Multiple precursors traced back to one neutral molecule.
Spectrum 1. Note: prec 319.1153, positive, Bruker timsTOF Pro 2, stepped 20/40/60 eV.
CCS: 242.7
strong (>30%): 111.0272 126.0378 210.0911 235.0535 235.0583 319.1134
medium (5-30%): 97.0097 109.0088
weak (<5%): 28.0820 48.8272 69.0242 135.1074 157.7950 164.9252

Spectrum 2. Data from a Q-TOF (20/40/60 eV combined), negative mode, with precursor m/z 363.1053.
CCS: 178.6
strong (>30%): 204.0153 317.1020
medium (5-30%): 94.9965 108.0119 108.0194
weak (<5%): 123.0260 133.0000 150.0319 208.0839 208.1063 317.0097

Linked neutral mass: 318.1080 from 319.1153 as [M+H]+, 318.1071 from 363.1053 as [M+HCOO]-
Suggest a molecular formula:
C13H22N2O3S2
Main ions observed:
from the [M+HCOO]- precursor, 317.1020 C13H21N2O3S2-, 204.0153 C7H10NO2S2-, 133.0000 C7H3NS-, 108.0119 C2H6NO2S-, 94.9965 C5H3S-
Which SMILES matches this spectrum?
CN(C)S(=O)(=O)c1ccc(CCNC(=O)C(C)(C)C)s1
